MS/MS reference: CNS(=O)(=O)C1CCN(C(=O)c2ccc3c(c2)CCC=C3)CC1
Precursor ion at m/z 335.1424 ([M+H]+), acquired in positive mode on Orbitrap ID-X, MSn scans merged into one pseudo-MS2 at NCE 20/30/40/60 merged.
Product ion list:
- 157.0649 1.00
- 155.0605 0.08
- 147.0806 0.09
- 145.0649 0.13
- 129.0699 0.08
- 128.0620 0.76
- 127.0543 0.07
- 102.0464 0.12
